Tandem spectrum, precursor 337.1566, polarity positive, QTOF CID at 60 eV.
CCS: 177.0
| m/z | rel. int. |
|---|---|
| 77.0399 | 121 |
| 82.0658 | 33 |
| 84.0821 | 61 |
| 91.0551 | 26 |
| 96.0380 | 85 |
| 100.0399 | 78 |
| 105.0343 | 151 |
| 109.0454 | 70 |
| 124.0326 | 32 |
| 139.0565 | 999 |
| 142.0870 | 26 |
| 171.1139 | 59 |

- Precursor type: [M+H]+
- Composition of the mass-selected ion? C17H22FN2O4+
- Fragment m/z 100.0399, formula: C4H6NO2+
- Give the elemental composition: C17H21FN2O4
- Present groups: amide; methoxy; carbamate; benzene ring; pyrrolidine; aryl fluoride
- What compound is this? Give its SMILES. COc1ccc(CC(=O)N2CCC(CN3CCOC3=O)C2)cc1F
- What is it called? 3-({1-[2-(3-fluoro-4-methoxyphenyl)acetyl]pyrrolidin-3-yl}methyl)-1,3-oxazolidin-2-one
